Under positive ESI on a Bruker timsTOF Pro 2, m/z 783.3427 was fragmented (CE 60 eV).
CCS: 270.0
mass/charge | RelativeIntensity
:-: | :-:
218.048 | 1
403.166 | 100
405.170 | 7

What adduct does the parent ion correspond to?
[2M+Na]+
Which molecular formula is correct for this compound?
C19H28N2O4S
Deduce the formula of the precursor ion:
C38H56N4NaO8S2+
Which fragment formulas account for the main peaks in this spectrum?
403.166 C19H28N2NaO4S+
Detected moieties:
sulfone, methoxy, urea, benzene ring, pyrrolidine
Any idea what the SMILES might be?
CCC(CCc1ccccc1)NC(=O)N1CC2C(OC)CS(=O)(=O)C2C1
